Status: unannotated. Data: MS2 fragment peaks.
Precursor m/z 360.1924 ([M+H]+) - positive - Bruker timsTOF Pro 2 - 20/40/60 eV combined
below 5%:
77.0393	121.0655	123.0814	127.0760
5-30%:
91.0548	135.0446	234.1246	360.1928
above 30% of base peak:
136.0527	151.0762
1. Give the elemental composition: C19H25N3O4
2. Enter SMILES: COc1cccc(Cn2nccc2NC(=O)CCC2CCCO2)c1OC
